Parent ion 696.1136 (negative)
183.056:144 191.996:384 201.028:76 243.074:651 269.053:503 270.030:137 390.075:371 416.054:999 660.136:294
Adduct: [M+Cl]-. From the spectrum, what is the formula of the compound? C32H23ClF3N7O4. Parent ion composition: C32H23Cl2F3N7O4-. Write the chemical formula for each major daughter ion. 660.136 C32H22ClF3N7O4-, 201.028 C8H4F3N2O-, 191.996 C8H3ClN3O-, 183.056 C11H7N2O-. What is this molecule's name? EGFR-IN-8. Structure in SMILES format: O=C(Nc1cccc(-c2nc(-c3ccc(NC(=O)c4cccnc4)cc3Cl)no2)c1)Nc1ccc(NC(=O)C2CC2)c(C(F)(F)F)c1. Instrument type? Orbitrap ID-X. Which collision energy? NCE 15/20/60 merged.
